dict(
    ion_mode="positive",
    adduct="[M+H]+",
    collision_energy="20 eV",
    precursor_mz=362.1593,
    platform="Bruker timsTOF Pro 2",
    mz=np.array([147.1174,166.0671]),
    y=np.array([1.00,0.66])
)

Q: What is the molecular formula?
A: C20H24FNO2S
Q: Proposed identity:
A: 3-[(4-tert-butylphenyl)methanesulfinyl]-N-(4-fluorophenyl)propanamide
Q: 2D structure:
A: CC(C)(C)c1ccc(CS(=O)CCC(=O)Nc2ccc(F)cc2)cc1
